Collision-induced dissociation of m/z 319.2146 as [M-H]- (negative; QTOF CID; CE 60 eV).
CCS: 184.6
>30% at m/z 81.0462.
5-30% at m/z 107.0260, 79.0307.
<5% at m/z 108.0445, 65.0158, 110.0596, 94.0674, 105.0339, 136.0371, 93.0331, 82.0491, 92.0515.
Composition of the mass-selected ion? C17H27N4O2-. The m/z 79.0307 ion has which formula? C4H3N2-. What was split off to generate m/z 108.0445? C11H21N3O. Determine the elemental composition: C17H28N4O2. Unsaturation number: 6. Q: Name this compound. N-[(6R,7R)-2-ethyl-7-hydroxy-1-(propan-2-yl)-2-azaspiro[3.4]octan-6-yl]-2-(1H-pyrazol-5-yl)acetamide. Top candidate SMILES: CCN1CC2(CC(O)C(NC(=O)Cc3ccn[nH]3)C2)C1C(C)C.
